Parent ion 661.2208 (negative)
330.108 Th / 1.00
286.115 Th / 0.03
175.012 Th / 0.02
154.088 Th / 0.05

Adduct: [2M-H]-. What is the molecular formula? C14H16F3N3O3. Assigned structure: O=C(O)C1CC12CCN(C(=O)Cn1ccc(C(F)(F)F)n1)CC2. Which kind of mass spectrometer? Bruker timsTOF Pro 2. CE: 40 eV. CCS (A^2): 243.1.
